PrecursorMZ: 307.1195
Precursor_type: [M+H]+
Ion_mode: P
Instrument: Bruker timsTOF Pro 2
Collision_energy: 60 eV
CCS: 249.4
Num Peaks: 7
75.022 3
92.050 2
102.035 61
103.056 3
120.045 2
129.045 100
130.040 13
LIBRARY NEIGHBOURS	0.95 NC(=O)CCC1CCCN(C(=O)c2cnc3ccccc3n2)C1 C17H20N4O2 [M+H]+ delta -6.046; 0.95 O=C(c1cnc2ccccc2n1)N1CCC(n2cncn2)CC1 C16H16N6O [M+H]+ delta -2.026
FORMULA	C17H14N4O2
PRECURSOR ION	C17H15N4O2+
FRAGMENTS	129.045 C8H5N2+; 103.056 C8H7+; 102.035 C7H4N+
NAME	2-phenyl-2-[(quinoxalin-2-yl)formamido]acetamide
SMILES	N(C(=O)c1cnc2ccccc2n1)C(C(N)=O)c1ccccc1
